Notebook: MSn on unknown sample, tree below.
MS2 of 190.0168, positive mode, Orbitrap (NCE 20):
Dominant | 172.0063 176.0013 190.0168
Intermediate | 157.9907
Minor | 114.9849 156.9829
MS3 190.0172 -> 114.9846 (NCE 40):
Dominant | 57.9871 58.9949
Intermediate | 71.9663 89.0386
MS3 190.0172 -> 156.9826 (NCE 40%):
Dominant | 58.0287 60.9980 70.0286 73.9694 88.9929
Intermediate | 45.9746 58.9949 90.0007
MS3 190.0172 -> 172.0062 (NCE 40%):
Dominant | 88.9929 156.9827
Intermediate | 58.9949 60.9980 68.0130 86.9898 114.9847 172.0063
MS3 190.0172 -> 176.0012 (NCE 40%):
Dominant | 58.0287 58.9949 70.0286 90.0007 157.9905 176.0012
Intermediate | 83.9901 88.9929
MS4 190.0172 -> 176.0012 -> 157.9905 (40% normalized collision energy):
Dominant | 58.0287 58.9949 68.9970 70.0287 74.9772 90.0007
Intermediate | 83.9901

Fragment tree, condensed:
C6H8NO4S+ -(C2H5NO2)-> C4H3O2S+
C6H8NO4S+ -(CH5O)-> C5H3NO3S+
C6H8NO4S+ -(H2O)-> C6H6NO3S+
C6H8NO4S+ -(CH2)-> C5H6NO4S+ -(H2O)-> C5H4NO3S+
ADDUCT: [M+H]+
FORMULA: C6H7NO4S
SMILES: COc1nsc(OC)c1C(=O)O
